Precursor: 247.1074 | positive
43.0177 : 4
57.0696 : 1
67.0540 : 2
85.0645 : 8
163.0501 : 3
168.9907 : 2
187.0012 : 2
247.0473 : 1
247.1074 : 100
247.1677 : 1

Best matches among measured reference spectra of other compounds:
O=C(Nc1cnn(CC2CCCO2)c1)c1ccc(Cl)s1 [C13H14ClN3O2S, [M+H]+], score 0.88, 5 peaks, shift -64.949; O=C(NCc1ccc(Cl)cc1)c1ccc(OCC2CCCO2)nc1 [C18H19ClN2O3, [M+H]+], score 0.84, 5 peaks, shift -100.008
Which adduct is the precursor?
[M+H]+
Formulas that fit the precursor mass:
C11H16F2N2S (-0.4 ppm), C13H14N2O3 (-1.3 ppm), C5H16ClFN6O2 (-2.5 ppm), C7H15N6O2P (+2.9 ppm); 8 CHNOPSFCl formulas within 5 ppm
What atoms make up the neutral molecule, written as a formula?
C13H14N2O3
What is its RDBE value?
8
Identify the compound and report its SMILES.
n1(CC2CCCO2)cnc2cc(C(=O)O)ccc21
Which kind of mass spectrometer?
Orbitrap ID-X
CE:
NCE 20
